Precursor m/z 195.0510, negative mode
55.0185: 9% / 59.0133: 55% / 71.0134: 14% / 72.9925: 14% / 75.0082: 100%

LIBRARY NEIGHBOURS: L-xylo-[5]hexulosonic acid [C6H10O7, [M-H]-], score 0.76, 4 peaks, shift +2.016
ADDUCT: [M-H]-
FORMULA: C6H12O7
FRAGMENTS: 75.0082 C2H3O3-, 72.9925 C2HO3-, 71.0134 C3H3O2-, 59.0133 C2H3O2-, 55.0185 C3H3O-
CLASS: Organooxygen compounds / Carbohydrates and carbohydrate conjugates
NP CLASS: Carbohydrates; Saccharides
SMILES: O=C(O)C(O)C(O)C(O)C(O)CO
NAME: gluconic acid
REPORTED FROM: Escherichia coli, Arabidopsis thaliana, among others
INSTRUMENT: Orbitrap ID-X
COLLISION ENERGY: NCE 60
